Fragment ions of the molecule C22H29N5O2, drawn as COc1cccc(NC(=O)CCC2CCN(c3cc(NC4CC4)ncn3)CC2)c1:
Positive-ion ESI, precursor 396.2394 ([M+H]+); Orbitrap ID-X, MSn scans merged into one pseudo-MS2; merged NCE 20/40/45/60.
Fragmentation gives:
57.045 (0.11) | 67.029 (0.04) | 67.054 (0.04) | 79.054 (0.04) | 92.026 (0.03) | 93.057 (0.03)
105.070 (0.10) | 107.060 (0.11) | 124.075 (0.15) | 151.098 (0.09) | 163.098 (0.18) | 189.113 (0.06)
201.113 (0.05) | 227.129 (0.03) | 228.138 (0.03) | 229.145 (0.08) | 245.140 (0.06) | 255.160 (0.51)
273.171 (1.00) | 396.239 (0.26)
